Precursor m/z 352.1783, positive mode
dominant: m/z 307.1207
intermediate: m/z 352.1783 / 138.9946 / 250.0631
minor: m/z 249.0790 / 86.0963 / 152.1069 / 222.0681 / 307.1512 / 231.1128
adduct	[M+H]+
formula	C18H26ClN3O2
fragments	307.1207 C16H20ClN2O2+; 250.0631 C13H13ClNO2+; 138.9946 C7H4ClO+
neutral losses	C2H7N (dimethylamine or ethylamine) to 307.1207
smiles	CN(C)CCCNC(=O)C1CCN(C(=O)c2ccccc2Cl)CC1
instrument	Orbitrap ID-X
collision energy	30% (normalized)
